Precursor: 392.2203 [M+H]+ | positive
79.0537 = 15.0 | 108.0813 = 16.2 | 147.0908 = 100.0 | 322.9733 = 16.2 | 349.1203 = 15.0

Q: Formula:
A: C21H25N7O
Q: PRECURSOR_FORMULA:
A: C21H26N7O+
Q: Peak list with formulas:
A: 147.0908 C9H11N2+; 108.0813 C7H10N+; 79.0537 C6H7+
Q: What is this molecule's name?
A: 2-ethyl-4-phenyl-N-{[2-(1H-1,2,4-triazol-1-yl)pyridin-3-yl]methyl}piperazine-1-carboxamide
Q: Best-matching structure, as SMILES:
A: CCC1CN(c2ccccc2)CCN1C(=O)NCc1cccnc1-n1cncn1
Q: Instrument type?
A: Bruker timsTOF Pro 2
Q: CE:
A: 60 eV
Q: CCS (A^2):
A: 184.1
